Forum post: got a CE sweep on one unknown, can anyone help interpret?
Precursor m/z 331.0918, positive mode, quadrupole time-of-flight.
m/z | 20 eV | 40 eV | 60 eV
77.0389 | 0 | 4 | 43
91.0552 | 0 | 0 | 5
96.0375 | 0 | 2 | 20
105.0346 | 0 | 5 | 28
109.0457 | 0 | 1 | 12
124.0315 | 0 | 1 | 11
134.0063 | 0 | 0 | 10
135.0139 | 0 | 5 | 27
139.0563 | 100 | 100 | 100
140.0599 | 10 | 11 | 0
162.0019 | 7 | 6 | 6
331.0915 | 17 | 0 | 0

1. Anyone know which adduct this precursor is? [M+H]+
2. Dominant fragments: 139.0563 C8H8FO+, 135.0139 C7H5NS+, 134.0063 C7H4NS+, 124.0315 C7H5FO+, 109.0457 C7H6F+, 96.0375 C6H5F+, 77.0389 C6H5+
3. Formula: C17H15FN2O2S
4. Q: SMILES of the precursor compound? COc1ccc(CN(C)C(=O)c2ccc3ncsc3c2)cc1F
5. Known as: N-[(3-fluoro-4-methoxyphenyl)methyl]-N-methyl-1,3-benzothiazole-6-carboxamide
